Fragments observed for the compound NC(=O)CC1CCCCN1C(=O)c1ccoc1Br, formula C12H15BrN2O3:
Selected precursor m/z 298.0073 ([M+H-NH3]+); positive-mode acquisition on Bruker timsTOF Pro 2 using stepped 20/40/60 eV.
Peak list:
130.913 | 10% / 172.924 | 100% / 255.998 | 45% / 298.009 | 9%
Collision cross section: 157.5
